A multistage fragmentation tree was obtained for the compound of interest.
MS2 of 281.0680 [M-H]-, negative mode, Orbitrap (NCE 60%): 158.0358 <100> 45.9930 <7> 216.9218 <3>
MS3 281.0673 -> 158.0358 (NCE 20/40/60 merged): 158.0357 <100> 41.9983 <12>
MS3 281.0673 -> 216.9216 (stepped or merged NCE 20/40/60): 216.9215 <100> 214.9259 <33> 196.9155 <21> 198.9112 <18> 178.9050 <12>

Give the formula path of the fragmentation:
C14H9N4O3- -(C6H5NO2)-> C8H4N3O-
1. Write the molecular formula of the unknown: C14H10N4O3
2. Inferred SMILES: O=C(Nc1nc2ccccc2[nH]1)c1cccc([N+](=O)[O-])c1
3. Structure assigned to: N-(1H-benzo[d]imidazol-2-yl)-3-nitrobenzamide
